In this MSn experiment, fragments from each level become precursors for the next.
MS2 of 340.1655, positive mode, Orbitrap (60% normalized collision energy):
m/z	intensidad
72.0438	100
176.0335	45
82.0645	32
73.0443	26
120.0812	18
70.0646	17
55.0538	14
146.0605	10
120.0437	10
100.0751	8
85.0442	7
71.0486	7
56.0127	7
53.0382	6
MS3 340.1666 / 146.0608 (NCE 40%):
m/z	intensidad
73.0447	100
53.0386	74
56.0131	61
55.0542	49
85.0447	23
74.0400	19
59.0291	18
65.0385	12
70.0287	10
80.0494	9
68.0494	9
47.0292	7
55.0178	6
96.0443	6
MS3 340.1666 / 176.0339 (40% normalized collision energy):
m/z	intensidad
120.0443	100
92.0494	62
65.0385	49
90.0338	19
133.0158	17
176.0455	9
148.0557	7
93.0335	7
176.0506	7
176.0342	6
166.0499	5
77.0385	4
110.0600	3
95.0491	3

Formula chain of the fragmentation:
C16H23FN3O4+, minus C10H14N2O2 gives C6H9FNO2+
C16H23FN3O4+, minus C7H17FN2O gives C9H6NO3+
adduct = [M+H]+
formula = C16H22FN3O4
smiles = c1(OC)cc(C(=O)N(C)C)ccc1NC(=O)N1CCC(F)(CO)C1
